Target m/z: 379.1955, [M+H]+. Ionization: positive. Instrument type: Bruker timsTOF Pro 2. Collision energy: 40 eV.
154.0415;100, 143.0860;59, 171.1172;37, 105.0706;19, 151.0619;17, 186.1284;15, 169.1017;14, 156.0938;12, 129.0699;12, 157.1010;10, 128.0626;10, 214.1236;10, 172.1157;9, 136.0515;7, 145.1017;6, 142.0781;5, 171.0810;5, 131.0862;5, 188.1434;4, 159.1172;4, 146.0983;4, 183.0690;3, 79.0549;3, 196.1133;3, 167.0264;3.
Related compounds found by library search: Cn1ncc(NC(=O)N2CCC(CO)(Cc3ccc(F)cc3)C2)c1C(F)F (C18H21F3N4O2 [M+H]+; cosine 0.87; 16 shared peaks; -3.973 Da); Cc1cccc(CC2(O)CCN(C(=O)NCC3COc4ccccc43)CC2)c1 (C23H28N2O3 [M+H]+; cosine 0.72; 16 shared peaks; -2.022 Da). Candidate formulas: C19H24F2N4O2 (+3.9 ppm), C15H29F3O7 (+4.5 ppm), C11H23F5N8O (-8.7 ppm); 69 CHNOPSFCl formulas within 10 ppm. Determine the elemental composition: C19H24F2N4O2. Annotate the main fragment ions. 171.1172 C13H15+, 154.0415 C6H5FN3O+, 143.0860 C11H11+. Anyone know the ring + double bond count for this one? 9. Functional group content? alcohol, urea, benzene ring, piperidine, pyrazole. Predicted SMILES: Cc1cccc(CC2(O)CCN(C(=O)Nc3cnn(C)c3C(F)F)CC2)c1.
